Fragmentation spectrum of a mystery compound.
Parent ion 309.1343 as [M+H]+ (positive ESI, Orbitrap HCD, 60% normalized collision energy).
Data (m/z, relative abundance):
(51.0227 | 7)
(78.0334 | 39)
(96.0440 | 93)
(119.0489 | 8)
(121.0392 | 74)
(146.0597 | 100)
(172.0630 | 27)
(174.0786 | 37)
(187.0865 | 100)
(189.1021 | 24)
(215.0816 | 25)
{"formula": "C17H16N4O2", "name": "EiM08-38451", "smiles": "COc1ccc(-c2cc(C(=O)Nc3ccccn3)n(C)n2)cc1"}
